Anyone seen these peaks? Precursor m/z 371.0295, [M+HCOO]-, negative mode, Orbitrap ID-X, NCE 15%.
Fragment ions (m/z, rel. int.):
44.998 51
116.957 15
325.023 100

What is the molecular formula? C14H15ClN2OS2. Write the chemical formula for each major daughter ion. 325.023 C14H14ClN2OS2-, 116.957 C4H2ClS-. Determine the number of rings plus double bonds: 8. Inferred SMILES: O=C(NC1CCN(Cc2ccsc2)C1)c1ccc(Cl)s1.
